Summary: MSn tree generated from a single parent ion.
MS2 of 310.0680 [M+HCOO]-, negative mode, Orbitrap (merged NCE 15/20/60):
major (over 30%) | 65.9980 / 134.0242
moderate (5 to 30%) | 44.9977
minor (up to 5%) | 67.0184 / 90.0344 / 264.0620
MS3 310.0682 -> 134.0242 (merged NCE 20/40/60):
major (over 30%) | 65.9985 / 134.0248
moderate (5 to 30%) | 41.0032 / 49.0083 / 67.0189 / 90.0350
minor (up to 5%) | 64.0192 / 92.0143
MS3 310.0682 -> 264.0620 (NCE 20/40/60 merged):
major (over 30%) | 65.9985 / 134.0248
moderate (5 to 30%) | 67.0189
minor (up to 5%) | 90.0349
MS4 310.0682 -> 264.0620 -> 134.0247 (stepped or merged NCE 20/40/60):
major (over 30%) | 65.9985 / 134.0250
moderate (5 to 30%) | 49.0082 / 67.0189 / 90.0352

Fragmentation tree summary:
C12H12N3O7- -(C5H8N2O5)-> C7H4NO2-
C12H12N3O7- -(CH2O2)-> C11H10N3O5- -(C4H6N2O3)-> C7H4NO2-
What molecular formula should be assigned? C11H11N3O5
Putative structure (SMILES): NC(=O)C(O)CNC(=O)c1cc(-c2ccco2)on1
